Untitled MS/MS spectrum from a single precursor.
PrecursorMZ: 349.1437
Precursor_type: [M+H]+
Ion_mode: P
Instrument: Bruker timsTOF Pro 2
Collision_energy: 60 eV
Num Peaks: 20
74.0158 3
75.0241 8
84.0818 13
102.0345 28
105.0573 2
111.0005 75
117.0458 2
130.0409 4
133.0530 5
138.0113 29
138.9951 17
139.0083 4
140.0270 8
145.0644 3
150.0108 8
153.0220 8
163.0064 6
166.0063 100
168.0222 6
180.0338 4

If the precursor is [M+H]+, then M = 349.1437 - 1.0073 = 348.1364 Da.
Taking C17H21ClN4O2 from the 82 candidates at 10 ppm (+3.2 ppm error, RDBE 9).
Interpretation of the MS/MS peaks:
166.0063 C8H5ClNO+, loss of C9H17N3O
138.9951 C7H4ClO+, loss of C10H18N4O
138.0113 C7H5ClN+, loss of C10H17N3O2
111.0005 C6H4Cl+, loss of C11H18N4O2
102.0345 C7H4N+, loss of C10H18ClN3O2
Candidate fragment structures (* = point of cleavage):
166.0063 *CNc1ccc(Cl)cc1C(*)=O
138.9951 *C(=O)c1cc(Cl)ccc1*
138.0113 *CNc1ccc(Cl)cc1*
111.0005 *c1ccc(Cl)cc1*
The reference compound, N1(C(=O)c2cc(Cl)ccc2NCc2noc(C(C)C)n2)CCCC1, has the formula C17H21ClN4O2.
